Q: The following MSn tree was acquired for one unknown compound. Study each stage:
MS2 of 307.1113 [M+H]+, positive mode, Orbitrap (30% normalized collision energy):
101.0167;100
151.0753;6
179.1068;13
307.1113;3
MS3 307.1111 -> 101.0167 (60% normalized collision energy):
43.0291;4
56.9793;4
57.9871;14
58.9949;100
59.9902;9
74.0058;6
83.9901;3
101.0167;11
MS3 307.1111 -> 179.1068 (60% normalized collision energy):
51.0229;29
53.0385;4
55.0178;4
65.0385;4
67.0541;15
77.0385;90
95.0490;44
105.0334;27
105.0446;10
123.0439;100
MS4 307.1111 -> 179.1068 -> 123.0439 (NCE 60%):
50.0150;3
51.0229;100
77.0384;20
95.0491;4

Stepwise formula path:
C15H19N2O3S+ -(C12H14O3)-> C3H5N2S+
C15H19N2O3S+ -(C4H4N2OS)-> C11H15O2+ -(C4H8)-> C7H7O2+
Q: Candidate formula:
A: C15H18N2O3S
Q: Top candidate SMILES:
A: CCOc1ccc(CC(=O)Nc2nccs2)cc1OCC
